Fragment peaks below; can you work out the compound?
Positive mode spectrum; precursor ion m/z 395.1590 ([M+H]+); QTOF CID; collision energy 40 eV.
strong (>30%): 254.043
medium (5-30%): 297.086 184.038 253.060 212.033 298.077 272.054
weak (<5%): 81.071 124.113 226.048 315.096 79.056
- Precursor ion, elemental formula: C20H22F3N2O3+
- Assignment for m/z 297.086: C14H12F3N2O2+
- Which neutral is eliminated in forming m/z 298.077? C4H11F2
- Formula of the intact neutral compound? C20H21F3N2O3
- RDBE: 10
- Report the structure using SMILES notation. Cc1oc(-c2cccc(C(F)(F)F)c2)nc1C(=O)N1CCOC2(CCCC2)C1
